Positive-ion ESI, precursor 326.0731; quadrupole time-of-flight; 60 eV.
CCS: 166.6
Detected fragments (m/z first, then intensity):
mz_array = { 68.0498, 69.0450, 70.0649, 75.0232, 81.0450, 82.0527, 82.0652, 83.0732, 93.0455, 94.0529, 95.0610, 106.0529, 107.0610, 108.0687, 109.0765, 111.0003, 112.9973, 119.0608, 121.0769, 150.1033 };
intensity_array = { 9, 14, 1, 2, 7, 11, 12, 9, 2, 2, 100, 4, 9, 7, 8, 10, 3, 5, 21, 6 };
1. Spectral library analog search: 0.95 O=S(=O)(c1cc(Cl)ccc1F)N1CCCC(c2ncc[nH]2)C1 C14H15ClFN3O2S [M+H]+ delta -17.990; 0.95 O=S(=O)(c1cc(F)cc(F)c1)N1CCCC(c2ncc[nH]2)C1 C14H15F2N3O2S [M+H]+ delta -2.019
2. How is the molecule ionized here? [M+H]+
3. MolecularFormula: C14H16ClN3O2S
4. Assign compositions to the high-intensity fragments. 121.0769 C7H9N2+; 111.0003 C6H4Cl+; 95.0610 C5H7N2+; 83.0732 C5H9N+; 82.0652 C5H8N+; 82.0527 C4H6N2+; 69.0450 C3H5N2+; 68.0498 C4H6N+
5. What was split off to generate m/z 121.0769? C7H8ClNO2S
6. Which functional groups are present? sulfonamide, benzene ring, piperidine, imidazole, aryl chloride
7. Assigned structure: S(=O)(=O)(c1ccccc1Cl)N1CCCC(c2ncc[nH]2)C1
